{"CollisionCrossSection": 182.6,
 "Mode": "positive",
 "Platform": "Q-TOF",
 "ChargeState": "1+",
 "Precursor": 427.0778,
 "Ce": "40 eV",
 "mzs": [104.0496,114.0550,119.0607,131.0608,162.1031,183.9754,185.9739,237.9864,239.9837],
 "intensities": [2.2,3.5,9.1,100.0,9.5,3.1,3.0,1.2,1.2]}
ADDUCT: [M+H]+
NEUTRAL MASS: 426.0691
FORMULA: C20H19BrN4O2
NAME: N-[(1H-1,3-benzodiazol-2-yl)methyl]-1-(3-bromophenyl)-N-methyl-5-oxopyrrolidine-3-carboxamide
SMILES: CN(Cc1nc2ccccc2[nH]1)C(=O)C1CC(=O)N(c2cccc(Br)c2)C1
